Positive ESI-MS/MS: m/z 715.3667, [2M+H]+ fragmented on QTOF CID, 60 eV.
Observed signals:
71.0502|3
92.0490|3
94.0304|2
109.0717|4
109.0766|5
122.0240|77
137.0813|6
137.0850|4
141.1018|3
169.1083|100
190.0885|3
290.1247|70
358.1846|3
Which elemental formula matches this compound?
C18H23N5O3
Total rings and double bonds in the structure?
10
Compound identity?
2-(cyclopentyloxy)-5-[(3S,4S)-3-methoxy-4-(1H-1,2,3-triazol-4-yl)pyrrolidine-1-carbonyl]pyridine
Enter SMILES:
COC1CN(C(=O)c2ccc(OC3CCCC3)nc2)CC1c1c[nH]nn1
